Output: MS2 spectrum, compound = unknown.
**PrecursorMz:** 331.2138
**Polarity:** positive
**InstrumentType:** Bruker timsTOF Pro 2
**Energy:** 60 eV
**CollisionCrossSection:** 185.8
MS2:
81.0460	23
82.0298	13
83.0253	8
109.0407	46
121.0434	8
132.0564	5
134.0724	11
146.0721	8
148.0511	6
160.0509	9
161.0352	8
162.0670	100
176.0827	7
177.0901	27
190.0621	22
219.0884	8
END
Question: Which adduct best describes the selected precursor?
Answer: [M+H]+
Question: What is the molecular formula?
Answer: C18H26N4O2
Question: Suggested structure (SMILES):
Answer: COc1ccc2nc(C)c(C(=O)N3CCC(CC(C)(C)C)C3)n2n1
Question: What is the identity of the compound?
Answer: 3-(2,2-dimethylpropyl)-1-{6-methoxy-2-methylimidazo[1,2-b]pyridazine-3-carbonyl}pyrrolidine
